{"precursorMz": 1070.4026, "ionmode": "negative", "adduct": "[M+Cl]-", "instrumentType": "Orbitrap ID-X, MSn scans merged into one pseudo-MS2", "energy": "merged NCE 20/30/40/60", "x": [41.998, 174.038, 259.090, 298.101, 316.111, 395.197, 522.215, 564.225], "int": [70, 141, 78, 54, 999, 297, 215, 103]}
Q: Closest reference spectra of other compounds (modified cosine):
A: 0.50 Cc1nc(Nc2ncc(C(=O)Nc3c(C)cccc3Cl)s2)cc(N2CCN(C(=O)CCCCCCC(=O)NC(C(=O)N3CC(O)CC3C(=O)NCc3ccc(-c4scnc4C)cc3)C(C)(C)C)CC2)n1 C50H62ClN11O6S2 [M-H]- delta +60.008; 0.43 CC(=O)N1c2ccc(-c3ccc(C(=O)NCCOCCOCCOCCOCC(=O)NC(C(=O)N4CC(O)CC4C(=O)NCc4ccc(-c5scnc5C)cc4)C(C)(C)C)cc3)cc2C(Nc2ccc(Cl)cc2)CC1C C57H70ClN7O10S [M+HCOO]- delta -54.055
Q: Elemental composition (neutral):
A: C55H66ClN7O9S
Q: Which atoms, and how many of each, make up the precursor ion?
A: C55H66Cl2N7O9S-
Q: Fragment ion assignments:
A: 41.998 CNO-
Q: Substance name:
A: MZP-54
Q: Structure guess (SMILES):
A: CC(=O)N1c2ccc(-c3ccc(C(=O)NCCOCCOCCOCC(=O)NC(C(=O)N4CC(O)CC4C(=O)NCc4ccc(-c5scnc5C)cc4)C(C)(C)C)cc3)cc2C(Nc2ccc(Cl)cc2)CC1C
